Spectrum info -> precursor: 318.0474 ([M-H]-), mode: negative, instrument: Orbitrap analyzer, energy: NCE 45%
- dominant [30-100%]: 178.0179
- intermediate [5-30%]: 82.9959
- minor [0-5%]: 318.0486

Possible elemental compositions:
C15H14ClN3OS (+0.2 ppm), C8H13F4N5S2 (-0.5 ppm), C11H4F3N9 (+1.6 ppm), C13H19ClNO2PS (-5.0 ppm); 34 CHNOPSFCl formulas within 5 ppm
What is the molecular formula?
C15H14ClN3OS
In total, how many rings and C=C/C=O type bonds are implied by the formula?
10
Suggested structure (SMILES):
OC(CCNc1ncnc2ccc(Cl)cc12)c1ccsc1
